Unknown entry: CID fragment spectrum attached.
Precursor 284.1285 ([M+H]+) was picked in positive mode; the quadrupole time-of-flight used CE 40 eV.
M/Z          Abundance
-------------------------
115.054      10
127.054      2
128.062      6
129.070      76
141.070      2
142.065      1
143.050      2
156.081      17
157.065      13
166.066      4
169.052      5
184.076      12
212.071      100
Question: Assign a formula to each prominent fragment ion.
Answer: 212.071 C13H10NO2+; 184.076 C12H10NO+; 169.052 C11H7NO+; 166.066 C12H8N+; 156.081 C11H10N+
Question: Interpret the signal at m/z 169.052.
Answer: C11H7NO+
Question: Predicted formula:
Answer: C17H17NO3
Question: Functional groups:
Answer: ester; benzene ring; pyridine
Question: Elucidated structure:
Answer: c1(-c2ccccc2)cc(C(=O)OCCC=C)c(=O)[nH]c1C
